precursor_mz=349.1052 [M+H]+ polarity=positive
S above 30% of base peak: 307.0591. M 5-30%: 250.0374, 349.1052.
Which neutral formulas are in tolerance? C12H21ClF3N2O2P (-0.6 ppm), C15H17N4O4P (-2.4 ppm), C16H17ClN4O3 (-2.9 ppm); 56 CHNOPSFCl formulas within 5 ppm
Assigned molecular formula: C16H17ClN4O3
SMILES: CC(C)n1c(Oc2ccccc2Cl)nc2c1c(=O)n(C)c(=O)n2C
Instrument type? Orbitrap ID-X
Energy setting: NCE 30%
